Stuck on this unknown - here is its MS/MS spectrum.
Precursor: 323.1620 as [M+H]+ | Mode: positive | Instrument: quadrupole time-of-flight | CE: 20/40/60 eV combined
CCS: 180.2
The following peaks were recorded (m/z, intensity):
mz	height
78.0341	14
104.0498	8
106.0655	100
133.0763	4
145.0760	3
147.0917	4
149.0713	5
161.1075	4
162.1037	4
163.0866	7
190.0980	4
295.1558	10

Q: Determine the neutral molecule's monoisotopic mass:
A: 322.1542
Q: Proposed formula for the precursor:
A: C17H19N6O+
Q: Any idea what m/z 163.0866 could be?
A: C9H11N2O+
Q: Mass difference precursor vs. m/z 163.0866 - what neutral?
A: C8H8N4
Q: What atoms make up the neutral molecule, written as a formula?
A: C17H18N6O
Q: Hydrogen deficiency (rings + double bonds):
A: 12
Q: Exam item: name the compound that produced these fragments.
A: 2-(5-phenyl-2H-1,2,3,4-tetrazol-2-yl)-N-[1-(pyridin-2-yl)ethyl]propanamide
Q: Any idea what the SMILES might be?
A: N(C(=O)C(C)n1nnc(-c2ccccc2)n1)C(C)c1ccccn1
